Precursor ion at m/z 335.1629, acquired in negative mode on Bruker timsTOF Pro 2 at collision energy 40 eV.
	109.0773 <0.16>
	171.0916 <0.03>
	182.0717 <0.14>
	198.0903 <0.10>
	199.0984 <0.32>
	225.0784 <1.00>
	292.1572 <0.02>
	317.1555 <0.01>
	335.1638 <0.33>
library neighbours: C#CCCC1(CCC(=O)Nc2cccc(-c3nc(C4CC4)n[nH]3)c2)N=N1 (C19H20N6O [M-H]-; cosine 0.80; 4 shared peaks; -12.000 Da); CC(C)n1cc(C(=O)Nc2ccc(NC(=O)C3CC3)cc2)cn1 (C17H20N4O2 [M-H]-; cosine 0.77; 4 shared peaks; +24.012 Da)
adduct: [M-H]-
candidate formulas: C18H20N6O (+0.9 ppm), C14H28N2O5S (-5.1 ppm), C14H25F5O3 (-6.6 ppm); 41 CHNOPSFCl formulas within 10 ppm
formula: C18H20N6O
precursor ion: C18H19N6O-
smiles: N(C(=O)c1c(C)nn(C)c1C)c1cccc(-c2nc(C3CC3)n[nH]2)c1
